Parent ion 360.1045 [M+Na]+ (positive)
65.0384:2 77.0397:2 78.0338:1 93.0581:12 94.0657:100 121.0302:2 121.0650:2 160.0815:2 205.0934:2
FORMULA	C15H14F3N5O
NAME	N-methyl-N-[(1-methyl-1H-pyrrol-2-yl)methyl]-7-(trifluoromethyl)pyrazolo[1,5-a]pyrimidine-2-carboxamide
SMILES	CN(Cc1cccn1C)C(=O)c1cc2nccc(C(F)(F)F)n2n1
INSTRUMENT	Bruker timsTOF Pro 2
COLLISION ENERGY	60 eV
CCS	178.3
